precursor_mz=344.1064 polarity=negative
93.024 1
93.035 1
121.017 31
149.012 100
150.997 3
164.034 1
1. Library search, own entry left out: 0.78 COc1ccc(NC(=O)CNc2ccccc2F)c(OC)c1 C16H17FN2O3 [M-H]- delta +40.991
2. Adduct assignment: [M-H]-
3. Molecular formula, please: C19H20ClNO3
4. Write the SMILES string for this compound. COc1ccc(NC(=O)C2(c3cccc(Cl)c3)CCC2)cc1OC
5. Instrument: Bruker timsTOF Pro 2
6. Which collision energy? 60 eV
7. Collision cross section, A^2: 189.3
